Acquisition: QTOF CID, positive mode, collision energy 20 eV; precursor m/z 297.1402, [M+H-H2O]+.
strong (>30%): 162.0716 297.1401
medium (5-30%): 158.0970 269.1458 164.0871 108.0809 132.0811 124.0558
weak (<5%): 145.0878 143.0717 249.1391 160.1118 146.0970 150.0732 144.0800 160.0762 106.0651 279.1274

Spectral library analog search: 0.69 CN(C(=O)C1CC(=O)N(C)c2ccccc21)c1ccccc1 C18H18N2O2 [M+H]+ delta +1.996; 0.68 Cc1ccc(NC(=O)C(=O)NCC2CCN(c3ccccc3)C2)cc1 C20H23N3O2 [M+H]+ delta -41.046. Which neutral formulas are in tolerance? C19H23O2P (-0.2 ppm), C18H19FN2O2 (+1.4 ppm), C12H25Cl2FN4 (-1.7 ppm), C8H17F3N8O2 (+2.6 ppm), C14H28Cl2O3 (+6.2 ppm); 39 CHNOPSFCl formulas within 10 ppm. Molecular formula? C18H19FN2O2. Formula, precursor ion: C18H18FN2O+. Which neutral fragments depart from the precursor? CO (carbon monoxide) to 269.1458. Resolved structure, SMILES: O=C1C(Nc2cccc(CO)c2)CCCN1c1ccccc1F. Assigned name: 1-(2-fluorophenyl)-3-{[3-(hydroxymethyl)phenyl]amino}piperidin-2-one.
